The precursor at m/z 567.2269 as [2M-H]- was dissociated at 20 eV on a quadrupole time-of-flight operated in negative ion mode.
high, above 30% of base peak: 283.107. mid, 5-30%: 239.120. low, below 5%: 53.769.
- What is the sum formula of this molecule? C16H16N2O3
- Give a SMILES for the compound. CC(C)(C(=O)O)c1ccc(NC(=O)c2ccncc2)cc1
